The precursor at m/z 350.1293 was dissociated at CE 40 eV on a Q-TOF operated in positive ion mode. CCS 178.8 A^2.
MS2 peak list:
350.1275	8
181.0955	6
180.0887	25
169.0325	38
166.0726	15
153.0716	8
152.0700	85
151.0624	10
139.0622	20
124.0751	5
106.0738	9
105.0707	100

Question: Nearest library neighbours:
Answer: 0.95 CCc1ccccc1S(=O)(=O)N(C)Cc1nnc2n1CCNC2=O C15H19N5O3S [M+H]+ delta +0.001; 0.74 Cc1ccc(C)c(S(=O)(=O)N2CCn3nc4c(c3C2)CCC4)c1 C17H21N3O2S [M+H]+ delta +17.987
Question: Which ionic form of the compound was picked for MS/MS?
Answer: [M+H]+
Question: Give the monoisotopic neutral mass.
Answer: 349.1209
Question: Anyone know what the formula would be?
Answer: C15H19N5O3S
Question: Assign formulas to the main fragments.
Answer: 180.0887 C7H10N5O+; 169.0325 C8H9O2S+; 166.0726 C6H8N5O+; 139.0622 C5H7N4O+; 105.0707 C8H9+
Question: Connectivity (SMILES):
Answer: Cc1ccc(S(=O)(=O)N(C)Cc2nnc3n2CCNC3=O)c(C)c1
